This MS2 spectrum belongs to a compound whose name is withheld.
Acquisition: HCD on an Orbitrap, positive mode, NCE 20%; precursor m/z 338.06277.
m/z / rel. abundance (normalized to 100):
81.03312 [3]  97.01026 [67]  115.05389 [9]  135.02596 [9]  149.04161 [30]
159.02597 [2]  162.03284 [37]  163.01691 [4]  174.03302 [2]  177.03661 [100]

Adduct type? [M+H]+. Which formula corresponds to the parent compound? C14H15N3O3S2. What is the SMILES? Cn1cnc(S(=O)(=O)N(Cc2ccoc2)Cc2cccs2)c1.
